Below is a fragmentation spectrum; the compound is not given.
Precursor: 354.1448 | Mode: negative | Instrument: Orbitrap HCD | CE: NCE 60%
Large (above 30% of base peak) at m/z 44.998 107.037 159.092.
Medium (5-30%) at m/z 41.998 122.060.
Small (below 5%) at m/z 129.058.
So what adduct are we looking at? [M+HCOO]-. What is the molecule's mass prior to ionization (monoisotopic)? 309.1477. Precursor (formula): C19H20N3O4-. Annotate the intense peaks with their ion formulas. 159.092 C10H11N2-; 129.058 C9H7N-; 122.060 C7H8NO-; 107.037 C6H5NO-; 41.998 CNO-. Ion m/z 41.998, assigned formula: CNO-. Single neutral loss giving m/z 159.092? C9H9NO4. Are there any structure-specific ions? 41.998 = cyanate. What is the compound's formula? C18H19N3O2. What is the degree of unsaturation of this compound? 11. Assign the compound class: Benzene and substituted derivatives. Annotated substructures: methoxy, urea, benzene ring, indole. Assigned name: 1-[2-(1H-indol-3-yl)ethyl]-3-(2-methoxyphenyl)urea. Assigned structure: COc1ccccc1NC(=O)NCCc1c[nH]c2ccccc12.
